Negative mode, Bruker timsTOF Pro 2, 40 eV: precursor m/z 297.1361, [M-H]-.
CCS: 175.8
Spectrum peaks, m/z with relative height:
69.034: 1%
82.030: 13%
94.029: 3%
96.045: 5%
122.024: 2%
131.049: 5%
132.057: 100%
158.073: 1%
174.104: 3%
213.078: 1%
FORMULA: C16H18N4O2
SMILES: Cc1cc(CC(=O)Nc2nc3ccccc3n2C(C)C)no1
NAME: 2-(5-methyl-1,2-oxazol-3-yl)-N-[1-(propan-2-yl)-1H-1,3-benzodiazol-2-yl]acetamide
